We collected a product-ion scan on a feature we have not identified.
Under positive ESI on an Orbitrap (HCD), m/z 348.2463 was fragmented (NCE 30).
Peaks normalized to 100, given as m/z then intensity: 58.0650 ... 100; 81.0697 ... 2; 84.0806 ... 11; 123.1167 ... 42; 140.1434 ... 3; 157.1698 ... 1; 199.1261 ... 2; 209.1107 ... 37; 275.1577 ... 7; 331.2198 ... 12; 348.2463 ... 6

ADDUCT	[M+H]+
FORMULA	C20H33N3S
SMILES	C1(C)(C)CC(NC(=S)Nc2ccc(CCCC)cc2)CC(C)(C)N1
